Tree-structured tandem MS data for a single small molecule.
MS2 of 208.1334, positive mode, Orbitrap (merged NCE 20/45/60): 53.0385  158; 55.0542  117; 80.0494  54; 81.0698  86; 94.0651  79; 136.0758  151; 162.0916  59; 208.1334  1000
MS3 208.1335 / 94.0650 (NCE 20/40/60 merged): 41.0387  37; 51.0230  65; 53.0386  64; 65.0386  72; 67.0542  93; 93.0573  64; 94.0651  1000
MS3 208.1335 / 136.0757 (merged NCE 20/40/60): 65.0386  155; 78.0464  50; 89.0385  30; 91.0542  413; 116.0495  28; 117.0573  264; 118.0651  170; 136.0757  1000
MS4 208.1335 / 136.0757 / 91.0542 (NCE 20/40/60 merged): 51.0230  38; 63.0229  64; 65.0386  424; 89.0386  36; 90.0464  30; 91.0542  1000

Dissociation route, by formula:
C12H18NO2+, minus C6H10O2 gives C6H8N+
C12H18NO2+, minus C4H8O gives C8H10NO+, minus CH3NO gives C7H7+
Adduct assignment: [M+H]+
Predicted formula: C12H17NO2
Structural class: Hydropyridines
SMILES: On1c(C2CCCCC2)cc(C)cc1=O
What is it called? Ciclopirox
